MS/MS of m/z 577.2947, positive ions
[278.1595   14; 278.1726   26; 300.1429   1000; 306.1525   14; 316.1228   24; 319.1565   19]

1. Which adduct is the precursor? [2M+Na]+
2. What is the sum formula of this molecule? C13H19N5O2
3. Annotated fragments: 300.1429 C13H19N5NaO2+
4. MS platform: Bruker timsTOF Pro 2
5. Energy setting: 20 eV
6. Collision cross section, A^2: 240.2
